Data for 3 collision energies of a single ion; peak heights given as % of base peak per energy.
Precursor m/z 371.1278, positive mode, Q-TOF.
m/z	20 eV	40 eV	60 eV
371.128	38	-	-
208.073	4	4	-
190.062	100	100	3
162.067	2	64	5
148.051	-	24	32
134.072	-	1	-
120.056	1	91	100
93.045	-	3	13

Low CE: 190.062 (C9H8N3O2+) most intense. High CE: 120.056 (C6H6N3+) most intense.
- Precursor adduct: [M+H]+
- Which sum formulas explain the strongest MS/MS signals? 190.062 C9H8N3O2+; 162.067 C8H8N3O+; 148.051 C7H6N3O+; 120.056 C6H6N3+; 93.045 C5H5N2+
- Best-fit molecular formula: C19H19ClN4O2
- Any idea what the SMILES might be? Cc1oc(-c2cnn(C)c2)nc1C(=O)N1CC(C)(C)c2c(Cl)cccc21
